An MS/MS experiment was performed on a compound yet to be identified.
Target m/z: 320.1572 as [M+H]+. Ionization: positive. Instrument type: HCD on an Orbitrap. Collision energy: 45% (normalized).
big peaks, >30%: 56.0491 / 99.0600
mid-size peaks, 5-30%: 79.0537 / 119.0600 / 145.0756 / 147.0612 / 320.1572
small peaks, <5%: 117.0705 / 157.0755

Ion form [M+H]+; neutral M computed as 320.1572 - 1.0073 = 319.1499.
Accurate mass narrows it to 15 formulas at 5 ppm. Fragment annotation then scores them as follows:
C17H19F2N3O +1.0 ppm, 100%
C7H17F4N9O +2.2 ppm, 89%
C14H20F3N3O2 -2.6 ppm, 95%
C15H24F2NO2P -4.2 ppm, 87%
C20H18FN3 +4.5 ppm, 96%
Assigned: C17H19F2N3O; ppm error +1.0; rings + double bonds 9.
Assign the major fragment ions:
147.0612 C7H9F2O+, loss of C10H11N3
145.0756 C9H9N2+, loss of C8H11F2NO
119.0600 C7H7N2+, loss of C10H13F2NO
99.0600 C6H8F+, loss of C11H12FN3O
79.0537 C6H7+, loss of C11H13F2N3O
56.0491 C3H6N+, loss of C14H14F2N2O
Fragment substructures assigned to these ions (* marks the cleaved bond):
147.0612 *C(=O)C1CCC(F)(F)CC1
119.0600 *n1cnc2ccccc21
56.0491 *C1CN(*)C1
Output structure O=C(C1CCC(F)(F)CC1)N1CC(n2cnc3ccccc32)C1, formula C17H19F2N3O.
Other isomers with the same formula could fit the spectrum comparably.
